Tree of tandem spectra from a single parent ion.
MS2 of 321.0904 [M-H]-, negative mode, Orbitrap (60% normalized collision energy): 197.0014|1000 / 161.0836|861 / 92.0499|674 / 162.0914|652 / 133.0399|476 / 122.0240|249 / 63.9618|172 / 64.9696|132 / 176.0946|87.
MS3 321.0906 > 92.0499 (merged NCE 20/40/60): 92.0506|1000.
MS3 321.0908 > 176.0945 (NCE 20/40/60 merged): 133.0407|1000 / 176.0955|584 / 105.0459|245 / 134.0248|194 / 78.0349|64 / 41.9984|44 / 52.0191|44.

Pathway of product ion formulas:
C15H17N2O4S- -(C9H11NO4S)-> C6H6N-
1. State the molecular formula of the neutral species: C15H18N2O4S
2. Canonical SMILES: CCCC(=O)Nc1ccc(S(=O)(=O)NCc2ccco2)cc1
3. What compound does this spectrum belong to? N-(4-{[(2-furylmethyl)amino]sulfonyl}phenyl)butanamide
